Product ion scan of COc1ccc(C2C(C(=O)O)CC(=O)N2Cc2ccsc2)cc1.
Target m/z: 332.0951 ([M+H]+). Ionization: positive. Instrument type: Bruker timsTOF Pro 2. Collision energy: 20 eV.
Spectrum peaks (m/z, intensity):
	97.0108; 100
	248.0923; 57
	121.0651; 29
	219.0655; 27
	172.0763; 22
	148.0763; 21
	147.0811; 19
	332.0951; 17
	230.0815; 8
	191.0709; 7
	99.0063; 5
	288.1040; 4
	224.0383; 3
	206.0282; 3
CCS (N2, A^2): 174.7
